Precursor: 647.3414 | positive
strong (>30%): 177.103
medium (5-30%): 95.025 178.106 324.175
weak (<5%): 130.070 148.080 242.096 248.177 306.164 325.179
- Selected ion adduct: [2M+H]+
- Molecular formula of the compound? C16H25N3O2S
- Substructure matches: amide; pyrazole
- What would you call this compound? 4-[1-(cyclopentylmethyl)-1H-pyrazole-4-carbonyl]-6-methyl-1lambda4,4-thiazepan-1-one
- Suggested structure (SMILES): CC1CN(C(=O)c2cnn(CC3CCCC3)c2)CCS(=O)C1
- Instrument: Bruker timsTOF Pro 2
- Which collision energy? 60 eV
- Collision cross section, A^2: 246.8
